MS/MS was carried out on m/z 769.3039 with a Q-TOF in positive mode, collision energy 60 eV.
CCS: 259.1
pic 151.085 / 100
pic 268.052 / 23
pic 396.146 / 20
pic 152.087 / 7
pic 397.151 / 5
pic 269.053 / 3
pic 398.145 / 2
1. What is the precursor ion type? [2M+Na]+
2. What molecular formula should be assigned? C18H23N5O2S
3. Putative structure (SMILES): CN1CCCN(C(=O)Nc2nnc(C(C)(C)c3ccccc3)s2)CC1=O
